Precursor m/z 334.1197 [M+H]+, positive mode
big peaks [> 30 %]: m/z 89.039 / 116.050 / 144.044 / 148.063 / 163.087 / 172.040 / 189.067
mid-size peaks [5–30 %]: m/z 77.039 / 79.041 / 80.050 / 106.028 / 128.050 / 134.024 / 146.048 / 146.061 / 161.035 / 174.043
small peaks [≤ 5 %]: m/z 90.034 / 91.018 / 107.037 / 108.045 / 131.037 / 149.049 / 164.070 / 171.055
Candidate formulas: C16H16FN3O4 (-0.2 ppm), C12H15N9OS (+1.2 ppm), C19H15N3O3 (+3.2 ppm), C14H21F2N3S2 (-6.2 ppm), C10H23NO9S (+9.2 ppm); 71 CHNOPSFCl formulas within 10 ppm
Which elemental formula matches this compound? C19H15N3O3
Structurally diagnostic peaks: 77.039 = phenyl
rdbe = 14
What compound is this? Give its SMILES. CCc1nc2cc(NC(=O)c3c[nH]c4ccccc4c3=O)ccc2o1
Exam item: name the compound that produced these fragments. N-(2-ethyl-1,3-benzoxazol-5-yl)-4-oxo-1,4-dihydroquinoline-3-carboxamide
Instrument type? Bruker timsTOF Pro 2
Energy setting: 60 eV
Collision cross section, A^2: 183.4
